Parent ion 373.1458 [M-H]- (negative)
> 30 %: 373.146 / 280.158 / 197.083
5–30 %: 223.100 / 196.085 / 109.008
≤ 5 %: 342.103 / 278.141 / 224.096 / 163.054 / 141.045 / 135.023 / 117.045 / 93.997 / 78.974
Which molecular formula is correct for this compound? C17H22N6O2S
Major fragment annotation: 280.158 C16H18N5-, 223.100 C13H11N4-, 197.083 C11H9N4-, 109.008 CH5N2O2S-, 93.997 CH4NO2S-
rdbe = 10
Substructures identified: sulfonamide, benzene ring, piperidine, pyrazole, pyrimidine
Name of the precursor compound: methyl[(1-{2-methylpyrazolo[1,5-a]quinazolin-5-yl}piperidin-4-yl)sulfamoyl]amine
Proposed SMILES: C1CN(c2nc3cc(C)nn3c3ccccc23)CCC1NS(=O)(=O)NC
Instrument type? Bruker timsTOF Pro 2
Collision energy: stepped 20/40/60 eV
CCS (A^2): 198.0
